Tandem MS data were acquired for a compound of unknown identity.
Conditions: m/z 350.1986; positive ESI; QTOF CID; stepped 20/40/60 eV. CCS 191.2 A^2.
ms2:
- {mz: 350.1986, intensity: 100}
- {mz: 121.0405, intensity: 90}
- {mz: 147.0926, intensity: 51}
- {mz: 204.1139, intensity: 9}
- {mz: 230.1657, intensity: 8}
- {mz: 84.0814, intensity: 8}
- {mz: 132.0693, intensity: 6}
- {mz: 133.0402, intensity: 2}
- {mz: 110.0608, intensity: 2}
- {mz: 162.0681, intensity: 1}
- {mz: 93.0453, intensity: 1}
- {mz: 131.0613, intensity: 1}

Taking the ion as [M+H]+, the neutral mass is 350.1986 - 1.0073 = 349.1913 Da.
A 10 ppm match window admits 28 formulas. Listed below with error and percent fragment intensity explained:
C17H24FN5O2 -0.2 ppm, 100%
C18H28N3O2P -1.7 ppm, 100%
C20H23N5O +3.0 ppm, 100%
Coverage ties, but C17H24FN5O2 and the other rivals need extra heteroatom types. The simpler C20H23N5O is right (+3.0 ppm; RDBE 12).
Diagnostic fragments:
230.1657 C14H20N3+, loss of C6H4N2O
204.1139 C11H14N3O+, loss of C9H10N2
147.0926 C9H11N2+, loss of C11H13N3O
132.0693 C8H8N2+, loss of C12H16N3O
121.0405 C6H5N2O+, loss of C14H19N3
84.0814 C5H10N+, loss of C15H14N4O; tetrahydropyridinium (piperidine type)
Our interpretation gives 4-(2-ethyl-1H-1,3-benzodiazol-1-yl)-N-(pyridin-4-yl)piperidine-1-carboxamide (C20H23N5O): CCc1nc2ccccc2n1C1CCN(C(=O)Nc2ccncc2)CC1
